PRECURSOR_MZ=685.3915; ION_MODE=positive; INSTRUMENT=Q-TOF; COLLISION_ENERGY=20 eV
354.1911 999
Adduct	[2M+Na]+
Formula	C17H25N5O2
